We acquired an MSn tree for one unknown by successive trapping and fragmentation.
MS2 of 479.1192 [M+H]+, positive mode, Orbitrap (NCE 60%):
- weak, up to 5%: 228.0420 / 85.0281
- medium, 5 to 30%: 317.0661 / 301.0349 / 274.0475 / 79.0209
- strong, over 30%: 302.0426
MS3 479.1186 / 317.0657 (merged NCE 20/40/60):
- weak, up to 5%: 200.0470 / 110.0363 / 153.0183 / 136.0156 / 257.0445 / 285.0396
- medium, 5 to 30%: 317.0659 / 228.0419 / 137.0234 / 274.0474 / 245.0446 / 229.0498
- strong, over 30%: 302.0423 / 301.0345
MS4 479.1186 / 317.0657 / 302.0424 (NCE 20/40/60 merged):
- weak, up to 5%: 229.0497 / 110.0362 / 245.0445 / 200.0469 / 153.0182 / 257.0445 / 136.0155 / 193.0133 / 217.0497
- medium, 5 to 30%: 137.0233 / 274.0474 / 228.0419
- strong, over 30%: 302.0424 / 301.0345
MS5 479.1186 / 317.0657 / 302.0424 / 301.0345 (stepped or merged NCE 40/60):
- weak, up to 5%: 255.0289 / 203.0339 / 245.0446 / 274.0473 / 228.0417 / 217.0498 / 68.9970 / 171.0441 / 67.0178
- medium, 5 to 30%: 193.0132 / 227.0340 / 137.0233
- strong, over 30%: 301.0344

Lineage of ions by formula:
C22H23O12+, minus C6H10O5 gives C16H13O7+, minus CH3 gives C15H10O7+, minus H gives C15H9O7+
Q: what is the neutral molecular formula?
C22H22O12
Into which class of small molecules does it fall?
Phenylpropanoids and polyketides > Flavonoids > Flavonoid glycosides
Putative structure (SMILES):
COc1c(-c2ccc(O)c(OC3OC(CO)C(O)C(O)C3O)c2)oc2cc(O)cc(O)c2c1=O
